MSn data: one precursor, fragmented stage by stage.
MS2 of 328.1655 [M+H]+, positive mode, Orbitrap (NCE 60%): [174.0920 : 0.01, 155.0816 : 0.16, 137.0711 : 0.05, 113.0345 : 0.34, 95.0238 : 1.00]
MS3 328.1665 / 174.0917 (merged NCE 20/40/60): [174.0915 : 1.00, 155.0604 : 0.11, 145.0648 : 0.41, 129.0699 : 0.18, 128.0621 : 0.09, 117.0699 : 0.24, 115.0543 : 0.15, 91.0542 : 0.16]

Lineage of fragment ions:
C18H22N3O3+, minus C7H10N2O2 gives C11H12NO+
Proposed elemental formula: C18H21N3O3
Any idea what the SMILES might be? CC(C)n1ccc(C(=O)N2CC(C(=O)O)C(c3ccccc3)C2)n1
